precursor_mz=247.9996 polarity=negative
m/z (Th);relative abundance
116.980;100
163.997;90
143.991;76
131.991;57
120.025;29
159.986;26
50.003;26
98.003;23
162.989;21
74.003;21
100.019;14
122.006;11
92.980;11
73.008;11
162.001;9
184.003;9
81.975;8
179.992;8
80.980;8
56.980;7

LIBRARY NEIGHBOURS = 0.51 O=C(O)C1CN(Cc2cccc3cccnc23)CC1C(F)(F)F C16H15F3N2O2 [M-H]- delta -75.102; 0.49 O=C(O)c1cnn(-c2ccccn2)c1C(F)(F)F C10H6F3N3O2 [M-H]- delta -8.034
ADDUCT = [M-H]-
CANDIDATE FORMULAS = C9H6F3NO2S (-1.0 ppm), C6H5ClFN5O3 (+1.5 ppm), C5H12ClNO6S (-2.0 ppm), C5H13FNO3PS2 (+4.1 ppm); 10 CHNOPSFCl formulas within 5 ppm
FORMULA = C9H6F3NO2S
PRECURSOR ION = C9H5F3NO2S-
FRAGMENTS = 184.003 C8H4F2NS-; 162.001 C8H4NOS-; 159.986 C8H2NOS-; 122.006 C6H4NS-; 116.980 C7HS-
SMILES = O=C(O)c1cc2sccc2n1CC(F)(F)F
NAME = 4-(2,2,2-trifluoroethyl)-4H-thieno[3,2-b]pyrrole-5-carboxylic acid
INSTRUMENT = Orbitrap ID-X
COLLISION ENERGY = NCE 60
